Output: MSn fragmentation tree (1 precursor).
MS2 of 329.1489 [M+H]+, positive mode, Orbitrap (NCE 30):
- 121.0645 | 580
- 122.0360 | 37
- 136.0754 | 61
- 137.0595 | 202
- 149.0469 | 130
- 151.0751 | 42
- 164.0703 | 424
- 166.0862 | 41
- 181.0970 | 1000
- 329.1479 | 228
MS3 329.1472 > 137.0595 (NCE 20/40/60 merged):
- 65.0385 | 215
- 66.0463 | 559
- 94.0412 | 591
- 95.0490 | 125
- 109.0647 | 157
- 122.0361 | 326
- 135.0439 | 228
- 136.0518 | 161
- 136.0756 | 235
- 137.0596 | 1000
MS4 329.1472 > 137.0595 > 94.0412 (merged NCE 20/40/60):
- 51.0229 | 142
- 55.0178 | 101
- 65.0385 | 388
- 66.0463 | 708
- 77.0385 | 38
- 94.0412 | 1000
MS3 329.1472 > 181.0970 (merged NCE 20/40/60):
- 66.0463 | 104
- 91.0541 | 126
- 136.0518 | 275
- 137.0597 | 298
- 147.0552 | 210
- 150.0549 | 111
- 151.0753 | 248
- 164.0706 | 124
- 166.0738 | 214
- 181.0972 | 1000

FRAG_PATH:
C18H21N2O4+ -(C10H12N2O2)-> C8H9O2+ -(C2H3O)-> C6H6O+
C18H21N2O4+ -(C9H8O2)-> C9H13N2O2+
Q: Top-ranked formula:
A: C18H20N2O4
Q: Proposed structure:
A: C(=O)(Cc1ccc(OC)cc1)NN=Cc1cccc(OC)c1OC
Q: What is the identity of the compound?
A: N'-(2,3-dimethoxybenzylidene)-2-(4-methoxyphenyl)acetohydrazide
